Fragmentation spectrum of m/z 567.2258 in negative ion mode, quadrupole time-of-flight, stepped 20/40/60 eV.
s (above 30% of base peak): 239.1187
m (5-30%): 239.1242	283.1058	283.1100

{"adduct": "[2M-H]-", "formula": "C16H16N2O3", "fragments": "283.1100 C16H15N2O3-, 239.1187 C15H15N2O-", "rdbe": "10", "smiles": "CCC(NC(=O)c1cccnc1)(C(=O)O)c1ccccc1"}
